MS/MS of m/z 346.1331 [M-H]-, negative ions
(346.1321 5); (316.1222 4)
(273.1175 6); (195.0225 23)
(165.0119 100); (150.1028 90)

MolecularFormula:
C16H21N5O2S
Which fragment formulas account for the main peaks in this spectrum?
316.1222 C15H18N5OS-; 195.0225 C8H7N2O2S-; 165.0119 C7H5N2OS-; 150.1028 C8H12N3-
SMILES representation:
Cc1ccc(NC(=O)NCc2nc3c(s2)COCC3)c(N(C)C)n1
Instrument:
Orbitrap ID-X
CE:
NCE 20%
